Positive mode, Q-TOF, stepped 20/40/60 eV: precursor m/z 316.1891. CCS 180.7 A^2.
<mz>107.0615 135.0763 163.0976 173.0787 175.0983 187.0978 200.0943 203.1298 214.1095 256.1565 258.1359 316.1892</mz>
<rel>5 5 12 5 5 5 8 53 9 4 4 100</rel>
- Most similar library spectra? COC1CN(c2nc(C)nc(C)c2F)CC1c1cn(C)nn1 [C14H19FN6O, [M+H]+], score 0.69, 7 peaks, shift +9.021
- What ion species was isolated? [M+H]+
- Molecular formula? C15H21N7O
- Putative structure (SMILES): COC1CN(c2cc(NC3CC3)ncn2)CC1c1cn(C)nn1
